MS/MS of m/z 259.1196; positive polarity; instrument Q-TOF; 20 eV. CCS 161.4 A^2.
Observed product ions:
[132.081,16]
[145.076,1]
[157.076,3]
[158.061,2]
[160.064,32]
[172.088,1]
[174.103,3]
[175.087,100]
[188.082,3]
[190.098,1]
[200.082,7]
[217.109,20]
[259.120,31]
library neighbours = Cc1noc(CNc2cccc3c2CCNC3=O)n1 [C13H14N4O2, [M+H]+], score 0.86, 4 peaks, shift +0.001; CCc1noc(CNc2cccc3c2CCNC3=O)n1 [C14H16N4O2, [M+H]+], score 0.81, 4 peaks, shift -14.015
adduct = [M+H]+
formula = C13H14N4O2
smiles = Cc1nc(CNc2cccc3c2CCNC3=O)no1
name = 5-{[(5-methyl-1,2,4-oxadiazol-3-yl)methyl]amino}-1,2,3,4-tetrahydroisoquinolin-1-one
